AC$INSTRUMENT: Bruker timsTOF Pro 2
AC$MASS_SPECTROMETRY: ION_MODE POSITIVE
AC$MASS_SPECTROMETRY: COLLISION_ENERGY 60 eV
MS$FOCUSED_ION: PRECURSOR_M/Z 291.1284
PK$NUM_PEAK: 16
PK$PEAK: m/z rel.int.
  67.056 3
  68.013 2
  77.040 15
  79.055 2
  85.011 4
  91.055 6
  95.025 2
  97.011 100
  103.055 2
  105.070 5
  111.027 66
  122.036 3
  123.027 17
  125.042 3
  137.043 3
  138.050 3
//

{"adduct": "[M+H]+", "formula": "C14H18N4OS", "fragments": "138.050 C8H10S+, 122.036 C5H4N3O+, 97.011 C5H5S+, 85.011 C4H5S+", "name": "4-amino-N-[2,2-dimethyl-1-(thiophen-2-yl)propyl]pyrimidine-5-carboxamide", "smiles": "Nc1ncncc1C(=O)NC(c1cccs1)C(C)(C)C"}
